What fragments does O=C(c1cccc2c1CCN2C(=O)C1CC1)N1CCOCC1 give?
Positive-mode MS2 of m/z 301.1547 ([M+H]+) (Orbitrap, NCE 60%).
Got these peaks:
Big peaks, 30-100%: m/z 69.0331 [C4H5O+]; 118.0647 [C8H8N+]
Mid-size peaks, 5-30%: m/z 70.0283 [C3H4NO+]; 114.0545 [C5H8NO2+]; 144.0804 [C10H10N+]; 146.0597 [C9H8NO+]; 214.0863 [C13H12NO2+]
Small peaks, 0-5%: m/z 41.0384 [C3H5+]; 42.0336 [C2H4N+]; 172.0393 [C10H6NO2+]; 186.0912 [C12H12NO+]
